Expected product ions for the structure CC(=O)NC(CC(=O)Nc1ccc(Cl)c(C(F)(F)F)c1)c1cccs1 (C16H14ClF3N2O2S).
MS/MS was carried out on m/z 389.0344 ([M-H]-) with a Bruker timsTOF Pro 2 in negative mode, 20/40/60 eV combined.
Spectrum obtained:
M (5–30 %) | 329.9987 [C14H8ClF3NOS-] / 347.0262 [C14H11ClF3N2OS-]
S (> 30 %) | 193.9992 [C7H4ClF3N-] / 389.0355 [C16H13ClF3N2O2S-]
Ion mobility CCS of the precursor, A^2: 184.2
